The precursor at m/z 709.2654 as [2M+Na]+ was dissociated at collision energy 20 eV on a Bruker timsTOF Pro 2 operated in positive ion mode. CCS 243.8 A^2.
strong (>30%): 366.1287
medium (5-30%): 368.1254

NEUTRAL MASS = 343.1388
FORMULA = C15H25N3O2S2
RDBE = 5
